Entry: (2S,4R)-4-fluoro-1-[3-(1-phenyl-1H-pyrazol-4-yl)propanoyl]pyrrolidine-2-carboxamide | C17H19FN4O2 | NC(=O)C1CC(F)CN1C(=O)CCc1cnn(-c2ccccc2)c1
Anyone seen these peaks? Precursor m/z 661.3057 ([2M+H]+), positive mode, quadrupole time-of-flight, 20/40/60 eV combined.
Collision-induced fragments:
331.1566 [100.0] C17H20FN4O2+ / 199.0870 [40.9] C12H11N2O+ / 88.0562 [18.4] C4H7FN+ / 157.0770 [14.0] C7H10FN2O+ / 315.1249 [5.5] C16H16FN4O2+ / 100.0718 [3.8] / 133.0767 [2.9] C5H10FN2O+
